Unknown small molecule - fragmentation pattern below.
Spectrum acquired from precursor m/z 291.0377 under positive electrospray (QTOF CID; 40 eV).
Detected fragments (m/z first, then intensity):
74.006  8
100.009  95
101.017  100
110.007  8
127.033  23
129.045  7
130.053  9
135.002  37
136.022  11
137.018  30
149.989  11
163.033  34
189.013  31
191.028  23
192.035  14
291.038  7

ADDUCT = [M+H]+
NEUTRAL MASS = 290.0296
PRECURSOR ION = C12H11N4OS2+
FRAGMENTS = 189.013 C9H5N2OS+, 163.033 C8H7N2S+, 135.002 C6H3N2S+, 101.017 C3H5N2S+, 100.009 C3H4N2S+
FORMULA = C12H10N4OS2
RDBE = 10
SMILES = N#Cc1ccsc1N1CCC(Sc2ncc[nH]2)C1=O
